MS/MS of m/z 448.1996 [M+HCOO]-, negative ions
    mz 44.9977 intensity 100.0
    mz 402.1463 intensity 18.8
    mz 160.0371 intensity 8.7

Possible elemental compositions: C23H25N5O2 (+1.4 ppm), C15H35ClFN5S2 (+1.9 ppm), C15H29N7O4S (+3.0 ppm); 40 CHNOPSFCl formulas within 5 ppm
What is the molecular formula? C23H25N5O2
2D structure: Cc1noc(C)c1CC(=O)N1CC2CN(c3ccc(-c4ccccc4)nn3)CC2C1
Instrument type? Orbitrap ID-X
Collision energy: NCE 20%
